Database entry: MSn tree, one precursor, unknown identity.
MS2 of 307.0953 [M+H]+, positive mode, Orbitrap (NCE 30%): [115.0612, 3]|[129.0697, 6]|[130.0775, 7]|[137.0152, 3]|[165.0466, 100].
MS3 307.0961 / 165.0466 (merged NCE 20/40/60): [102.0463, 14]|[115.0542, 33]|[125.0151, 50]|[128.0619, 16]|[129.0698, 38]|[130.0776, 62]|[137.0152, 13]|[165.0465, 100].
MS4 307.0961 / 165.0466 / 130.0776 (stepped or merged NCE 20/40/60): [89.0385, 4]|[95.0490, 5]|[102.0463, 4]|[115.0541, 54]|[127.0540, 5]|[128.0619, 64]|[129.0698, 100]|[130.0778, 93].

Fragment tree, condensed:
C14H16ClN4O2+, minus C4H6N4O2 gives C10H10Cl+, minus Cl gives C10H10+
1. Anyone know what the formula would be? C14H15ClN4O2
2. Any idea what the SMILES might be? O=C(NCc1n[nH]c(=O)[nH]1)C1(c2cccc(Cl)c2)CCC1
